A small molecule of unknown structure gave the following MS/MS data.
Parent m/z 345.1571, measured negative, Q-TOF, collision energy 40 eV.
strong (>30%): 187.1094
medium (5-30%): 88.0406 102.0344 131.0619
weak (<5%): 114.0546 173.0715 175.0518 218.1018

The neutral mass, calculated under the [M-H]- assumption, is 345.1571 + 1.0073 = 346.1644 Da.
Even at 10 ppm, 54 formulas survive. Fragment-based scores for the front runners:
C17H22N4O4 +0.8 ppm, 100%
C10H22N10O2S -1.2 ppm, 100%
C11H23N8O3P +3.8 ppm, 100%
C10H19FN10O3 +5.2 ppm, 100%
Rather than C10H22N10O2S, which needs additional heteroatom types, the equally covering C17H22N4O4 is selected (+0.8 ppm, RDBE 9).
Fragment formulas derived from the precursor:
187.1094 C8H15N2O3-, loss of C9H6N2O
175.0518 C9H7N2O2-, loss of C8H14N2O2
131.0619 C8H7N2-, loss of C9H14N2O4
102.0344 C7H4N-, loss of C10H17N3O4
88.0406 C3H6NO2-, loss of C14H15N3O2
Fragmentation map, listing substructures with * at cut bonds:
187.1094 *N1CCOC(CN(C)CC(=O)O)C1
131.0619 *Cn1ncc2ccccc21
88.0406 *N(C)CC(=O)O
Formula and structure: C17H22N4O4; CN(CC(=O)O)CC1CN(C(=O)Cn2ncc3ccccc32)CCO1
